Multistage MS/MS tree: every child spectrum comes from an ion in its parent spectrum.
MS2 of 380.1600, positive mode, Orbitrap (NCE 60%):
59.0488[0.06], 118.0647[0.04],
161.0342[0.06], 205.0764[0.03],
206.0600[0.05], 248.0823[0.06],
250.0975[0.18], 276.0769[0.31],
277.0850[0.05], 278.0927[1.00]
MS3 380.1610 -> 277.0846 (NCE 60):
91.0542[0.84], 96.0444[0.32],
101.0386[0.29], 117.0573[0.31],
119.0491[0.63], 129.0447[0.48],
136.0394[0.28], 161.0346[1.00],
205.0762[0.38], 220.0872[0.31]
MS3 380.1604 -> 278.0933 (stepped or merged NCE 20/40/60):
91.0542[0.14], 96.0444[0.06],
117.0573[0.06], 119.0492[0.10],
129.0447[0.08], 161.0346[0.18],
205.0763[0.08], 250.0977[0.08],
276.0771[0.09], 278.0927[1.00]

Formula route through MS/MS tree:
C21H22N3O4+ -(C5H10O2)-> C16H12N3O2+
Q: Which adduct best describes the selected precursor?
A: [M+H]+
Q: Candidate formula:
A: C21H21N3O4
Q: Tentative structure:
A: C#Cc1cccc(Nc2ncnc3cc(OCCOC)c(OCCO)cc23)c1
